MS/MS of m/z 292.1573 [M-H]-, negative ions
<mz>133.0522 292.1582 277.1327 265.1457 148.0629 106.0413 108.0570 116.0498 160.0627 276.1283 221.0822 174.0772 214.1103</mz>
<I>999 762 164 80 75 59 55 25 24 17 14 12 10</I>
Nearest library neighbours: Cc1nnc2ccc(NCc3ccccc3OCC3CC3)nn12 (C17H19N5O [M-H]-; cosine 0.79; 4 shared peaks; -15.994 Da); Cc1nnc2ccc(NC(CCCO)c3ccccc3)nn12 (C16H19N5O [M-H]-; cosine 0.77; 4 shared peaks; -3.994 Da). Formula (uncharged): C17H19N5. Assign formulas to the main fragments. 277.1327 C16H15N5-; 148.0629 C6H6N5-; 133.0522 C6H5N4-. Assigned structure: c1(C)nnc2ccc(NC3C(c4ccccc4)C3(C)C)nn12. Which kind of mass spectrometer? Bruker timsTOF Pro 2. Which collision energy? 20 eV. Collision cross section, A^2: 174.0.
